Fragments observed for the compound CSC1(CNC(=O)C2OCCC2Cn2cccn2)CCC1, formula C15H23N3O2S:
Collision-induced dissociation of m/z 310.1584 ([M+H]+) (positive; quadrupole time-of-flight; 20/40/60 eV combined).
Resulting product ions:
- 65.040 (5.9)
- 67.055 (49.3)
- 83.050 (47.9)
- 115.058 (100.0)
- 128.071 (24.3)
- 151.087 (44.2)
- 179.082 (64.9)
- 194.118 (2.5)
- 242.122 (85.4)
- 310.159 (80.8)
Ion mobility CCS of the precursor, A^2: 169.8
